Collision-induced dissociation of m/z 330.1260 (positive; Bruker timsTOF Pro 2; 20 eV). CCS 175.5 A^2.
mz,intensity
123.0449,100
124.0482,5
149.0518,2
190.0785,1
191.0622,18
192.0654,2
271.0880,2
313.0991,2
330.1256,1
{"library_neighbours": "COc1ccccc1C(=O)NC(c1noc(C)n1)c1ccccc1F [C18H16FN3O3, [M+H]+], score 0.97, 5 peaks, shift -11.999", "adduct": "[M+H]+", "formula": "C17H16FN3O3", "smiles": "Cc1cc(C(=O)NC(c2noc(C)n2)c2ccccc2F)c(C)o1", "name": "N-[(2-fluorophenyl)(5-methyl-1,2,4-oxadiazol-3-yl)methyl]-2,5-dimethylfuran-3-carboxamide"}
